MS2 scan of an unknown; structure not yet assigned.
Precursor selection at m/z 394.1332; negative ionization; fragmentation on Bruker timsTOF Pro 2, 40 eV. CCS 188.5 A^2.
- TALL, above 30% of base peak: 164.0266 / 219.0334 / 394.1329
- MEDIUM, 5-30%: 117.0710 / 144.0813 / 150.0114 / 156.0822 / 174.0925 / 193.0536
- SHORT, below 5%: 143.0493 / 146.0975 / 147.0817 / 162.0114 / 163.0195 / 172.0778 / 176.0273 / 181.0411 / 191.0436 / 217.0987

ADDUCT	[M-H]-
FORMULA	C22H22ClN3O2
GROUPS	urea, benzene ring, indole, pyrrolidine, aryl chloride
SMILES	O=C(NCCc1c[nH]c2cc(Cl)ccc12)N1CCC2(C1)OCc1ccccc12
